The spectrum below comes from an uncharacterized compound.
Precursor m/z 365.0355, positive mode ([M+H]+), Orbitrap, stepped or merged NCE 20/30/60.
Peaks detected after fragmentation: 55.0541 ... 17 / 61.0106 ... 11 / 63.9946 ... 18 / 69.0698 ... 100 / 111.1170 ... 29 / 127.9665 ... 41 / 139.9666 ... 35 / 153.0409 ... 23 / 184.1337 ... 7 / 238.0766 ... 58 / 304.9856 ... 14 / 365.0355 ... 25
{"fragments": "238.0766 C10H18Cl2NO+; 127.9665 C2H4Cl2NO+; 69.0698 C5H9+", "formula": "C12H20Cl4N2O2", "rdbe": "2", "groups": "amide; long alkyl chain", "smiles": "C(=O)(NCCCCCCCCNC(=O)C(Cl)Cl)C(Cl)Cl"}
